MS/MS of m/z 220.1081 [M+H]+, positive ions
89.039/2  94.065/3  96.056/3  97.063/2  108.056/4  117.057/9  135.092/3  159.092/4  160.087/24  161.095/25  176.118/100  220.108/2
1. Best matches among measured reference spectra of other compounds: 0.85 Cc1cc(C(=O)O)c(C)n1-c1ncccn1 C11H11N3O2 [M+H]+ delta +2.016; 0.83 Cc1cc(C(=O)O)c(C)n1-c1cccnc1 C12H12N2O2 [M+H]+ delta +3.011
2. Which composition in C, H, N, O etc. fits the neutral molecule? C11H13N3O2
3. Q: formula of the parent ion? C11H14N3O2+
4. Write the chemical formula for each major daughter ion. 176.118 C10H14N3+; 161.095 C9H11N3+; 160.087 C9H10N3+; 159.092 C10H11N2+; 94.065 C6H8N+
5. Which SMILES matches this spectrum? Cc1cc(C(=O)O)c(C)n1-c1ccn(C)n1
6. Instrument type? Orbitrap ID-X, MSn scans merged into one pseudo-MS2
7. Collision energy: stepped or merged NCE 15/20/40/60
